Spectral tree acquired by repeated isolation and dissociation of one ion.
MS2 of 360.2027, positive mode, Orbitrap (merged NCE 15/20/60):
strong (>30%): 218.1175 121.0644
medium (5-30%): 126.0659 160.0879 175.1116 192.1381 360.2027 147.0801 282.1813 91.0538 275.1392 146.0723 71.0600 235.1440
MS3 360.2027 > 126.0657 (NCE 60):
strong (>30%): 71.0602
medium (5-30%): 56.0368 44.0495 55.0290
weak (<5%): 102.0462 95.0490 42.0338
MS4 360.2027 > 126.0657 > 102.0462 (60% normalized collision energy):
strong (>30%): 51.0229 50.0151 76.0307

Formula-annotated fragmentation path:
C18H26N5O3+ -(C13H18N2O2)-> C5H8N3O+
Q: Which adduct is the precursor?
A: [M+H]+
Q: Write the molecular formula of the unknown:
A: C18H25N5O3
Q: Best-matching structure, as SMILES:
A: COc1cccc(C2CCN(C(=O)NCc3nc(N(C)C)no3)CC2)c1
